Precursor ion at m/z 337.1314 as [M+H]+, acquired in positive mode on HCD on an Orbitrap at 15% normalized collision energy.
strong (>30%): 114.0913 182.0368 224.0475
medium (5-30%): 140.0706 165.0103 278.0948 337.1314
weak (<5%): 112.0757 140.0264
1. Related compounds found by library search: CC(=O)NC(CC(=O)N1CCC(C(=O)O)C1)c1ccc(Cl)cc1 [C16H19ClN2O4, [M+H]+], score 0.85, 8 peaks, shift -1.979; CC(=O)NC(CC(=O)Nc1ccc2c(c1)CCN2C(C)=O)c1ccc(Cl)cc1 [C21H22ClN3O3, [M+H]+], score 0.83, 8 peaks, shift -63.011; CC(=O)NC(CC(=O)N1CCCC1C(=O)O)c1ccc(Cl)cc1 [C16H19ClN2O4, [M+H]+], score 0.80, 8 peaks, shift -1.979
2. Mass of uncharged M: 336.1241
3. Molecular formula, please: C17H21ClN2O3
4. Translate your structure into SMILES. CC(=O)NC(CC(=O)N1CCOCC12CC2)c1ccc(Cl)cc1
